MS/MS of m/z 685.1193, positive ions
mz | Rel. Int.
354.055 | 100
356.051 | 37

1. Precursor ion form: [2M+Na]+
2. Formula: C14H18ClNO4S
3. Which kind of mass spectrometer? Bruker timsTOF Pro 2
4. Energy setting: 40 eV
5. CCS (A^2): 252.2
